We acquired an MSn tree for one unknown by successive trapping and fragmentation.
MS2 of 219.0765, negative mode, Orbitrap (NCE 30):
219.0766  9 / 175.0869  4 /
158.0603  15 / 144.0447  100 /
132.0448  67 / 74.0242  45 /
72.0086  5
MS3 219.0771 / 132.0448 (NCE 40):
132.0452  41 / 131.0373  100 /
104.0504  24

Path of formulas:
C11H11N2O3-, minus C3H5NO2 gives C8H6NO-
ADDUCT	[M-H]-
FORMULA	C11H12N2O3
SMILES	NC(Cc1c[nH]c2ccc(O)cc12)C(=O)O
NAME	5-hydroxy-L-tryptophan
